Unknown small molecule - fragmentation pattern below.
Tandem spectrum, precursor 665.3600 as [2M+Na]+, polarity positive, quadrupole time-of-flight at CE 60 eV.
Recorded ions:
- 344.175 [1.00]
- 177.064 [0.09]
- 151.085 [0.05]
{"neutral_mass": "321.1853", "formula": "C17H24FN3O2", "rdbe": "7", "smiles": "CC(C)(CNC(=O)NC1CCCCNC1=O)c1ccc(F)cc1"}
